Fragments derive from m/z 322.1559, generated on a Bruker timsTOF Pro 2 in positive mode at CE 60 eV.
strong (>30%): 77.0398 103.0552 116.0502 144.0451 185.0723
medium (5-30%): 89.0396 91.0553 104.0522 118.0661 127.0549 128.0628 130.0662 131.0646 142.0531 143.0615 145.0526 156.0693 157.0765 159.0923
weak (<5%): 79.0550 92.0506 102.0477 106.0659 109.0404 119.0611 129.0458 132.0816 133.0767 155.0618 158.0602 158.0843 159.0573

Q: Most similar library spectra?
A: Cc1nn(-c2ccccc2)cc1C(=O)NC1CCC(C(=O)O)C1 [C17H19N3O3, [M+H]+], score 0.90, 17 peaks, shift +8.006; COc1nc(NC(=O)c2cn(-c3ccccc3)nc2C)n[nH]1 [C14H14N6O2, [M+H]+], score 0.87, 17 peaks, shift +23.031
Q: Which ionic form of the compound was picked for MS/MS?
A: [M+H]+
Q: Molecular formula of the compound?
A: C19H19N3O2
Q: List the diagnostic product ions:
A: 91.0553 = benzyl/tropylium; 77.0398 = phenyl
Q: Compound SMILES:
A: Cc1nn(-c2ccccc2)cc1C(=O)NC(CO)c1ccccc1
